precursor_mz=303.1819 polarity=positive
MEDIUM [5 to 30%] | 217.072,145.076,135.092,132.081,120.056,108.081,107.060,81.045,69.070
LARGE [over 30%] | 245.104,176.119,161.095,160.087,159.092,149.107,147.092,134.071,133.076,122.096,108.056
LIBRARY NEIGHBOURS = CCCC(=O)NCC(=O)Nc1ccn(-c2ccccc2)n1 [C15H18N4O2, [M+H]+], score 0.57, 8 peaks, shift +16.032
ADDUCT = [M+H]+
CANDIDATE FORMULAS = C8H24ClFN8O (+0.2 ppm), C16H22N4O2 (+1.2 ppm), C11H25F3N4S (-1.9 ppm), C13H26ClF3N2 (+3.2 ppm), C15H27ClN2O2 (-4.9 ppm); 10 CHNOPSFCl formulas within 5 ppm
FORMULA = C16H22N4O2
FRAGMENTS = 176.119 C10H14N3+; 159.092 C10H11N2+; 147.092 C9H11N2+
NAME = Aurantiamine
SMILES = C=CC(C)(C)c1[nH]cnc1C=C1NC(=O)C(C(C)C)NC1=O
INSTRUMENT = Orbitrap ID-X
COLLISION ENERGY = NCE 60%
